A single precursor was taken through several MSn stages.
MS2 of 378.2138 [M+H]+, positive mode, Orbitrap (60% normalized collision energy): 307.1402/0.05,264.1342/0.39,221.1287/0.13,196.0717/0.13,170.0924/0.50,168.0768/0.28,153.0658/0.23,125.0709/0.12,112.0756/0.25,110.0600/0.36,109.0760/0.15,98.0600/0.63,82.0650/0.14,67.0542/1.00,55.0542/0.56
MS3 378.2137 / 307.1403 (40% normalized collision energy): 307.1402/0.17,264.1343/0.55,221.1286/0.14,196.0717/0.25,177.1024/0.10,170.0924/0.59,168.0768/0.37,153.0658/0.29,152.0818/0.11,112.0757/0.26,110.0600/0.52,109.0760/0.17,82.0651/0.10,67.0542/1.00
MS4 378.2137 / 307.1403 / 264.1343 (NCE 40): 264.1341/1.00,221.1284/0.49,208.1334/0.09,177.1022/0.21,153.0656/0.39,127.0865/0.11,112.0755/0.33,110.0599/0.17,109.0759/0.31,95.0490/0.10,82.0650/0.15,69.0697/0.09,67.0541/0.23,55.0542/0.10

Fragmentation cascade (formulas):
C18H28N5O4+, minus C4H9N gives C14H19N4O4+, minus CHNO gives C13H18N3O3+
Molecular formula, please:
C18H27N5O4
Identify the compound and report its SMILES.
O=C(C1CCN(C(=O)N2CCCC2)CC1)N1CCC(c2n[nH]c(=O)o2)CC1
